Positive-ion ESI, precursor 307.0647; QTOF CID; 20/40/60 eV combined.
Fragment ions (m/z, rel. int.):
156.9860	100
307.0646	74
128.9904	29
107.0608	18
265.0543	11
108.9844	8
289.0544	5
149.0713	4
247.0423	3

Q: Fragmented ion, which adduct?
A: [M+H]+
Q: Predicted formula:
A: C15H12ClFN2O2
Q: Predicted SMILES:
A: CC(=O)Nc1ccc(NC(=O)c2c(F)cccc2Cl)cc1
